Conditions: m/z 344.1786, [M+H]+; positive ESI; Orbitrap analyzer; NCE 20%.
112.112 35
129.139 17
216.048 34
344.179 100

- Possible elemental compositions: C19H25N3OS (-1.5 ppm), C14H25F4N3S (+2.3 ppm), C10H25N5O8 (+2.9 ppm), C11H24ClF2N7O (+4.2 ppm); 21 CHNOPSFCl formulas within 5 ppm
- What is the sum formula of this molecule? C19H25N3OS
- Major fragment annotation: 216.048 C12H10NOS+, 129.139 C7H17N2+, 112.112 C7H14N+
- Enter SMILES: Cc1ccc(-c2nc(CC(=O)NCC3CCN(C)CC3)cs2)cc1
